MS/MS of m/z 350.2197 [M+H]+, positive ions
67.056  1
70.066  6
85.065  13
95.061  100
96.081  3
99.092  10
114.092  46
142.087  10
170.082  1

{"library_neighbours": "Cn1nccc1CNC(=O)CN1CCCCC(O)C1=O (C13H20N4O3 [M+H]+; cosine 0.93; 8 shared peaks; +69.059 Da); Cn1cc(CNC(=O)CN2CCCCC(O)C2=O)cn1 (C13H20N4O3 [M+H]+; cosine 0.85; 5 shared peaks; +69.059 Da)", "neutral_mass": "349.2114", "formula": "C17H27N5O3", "smiles": "Cn1ccnc1CN1CCN(C(=O)CN2CCCCC(O)C2=O)CC1", "instrument": "Bruker timsTOF Pro 2", "collision_energy": "60 eV", "ccs": "177.0"}
